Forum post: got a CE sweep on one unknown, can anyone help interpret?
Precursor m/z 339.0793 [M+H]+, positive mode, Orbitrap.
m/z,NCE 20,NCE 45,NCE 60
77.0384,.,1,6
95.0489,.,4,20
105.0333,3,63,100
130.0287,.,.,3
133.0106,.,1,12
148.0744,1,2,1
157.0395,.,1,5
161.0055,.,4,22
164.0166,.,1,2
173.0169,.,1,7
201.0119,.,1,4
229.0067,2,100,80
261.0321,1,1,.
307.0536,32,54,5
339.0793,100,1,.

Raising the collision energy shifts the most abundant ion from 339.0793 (C18H15N2O3S+) to 105.0333 (C7H5O+).
Question: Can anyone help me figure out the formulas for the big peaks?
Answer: 307.0536 C17H11N2O2S+, 229.0067 C11H5N2O2S+, 105.0333 C7H5O+
Question: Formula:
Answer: C18H14N2O3S
Question: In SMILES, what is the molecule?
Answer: COC(=O)Nc1nc(-c2ccccc2)c(C(=O)c2ccccc2)s1
